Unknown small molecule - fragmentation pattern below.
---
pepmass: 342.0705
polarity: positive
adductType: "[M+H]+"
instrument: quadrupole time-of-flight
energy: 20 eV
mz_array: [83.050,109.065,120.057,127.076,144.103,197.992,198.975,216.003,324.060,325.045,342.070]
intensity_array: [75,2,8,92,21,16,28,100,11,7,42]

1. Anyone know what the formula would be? C15H20BrNO3
2. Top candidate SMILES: O=C(CC1CCOCC1)NC(CO)c1cccc(Br)c1
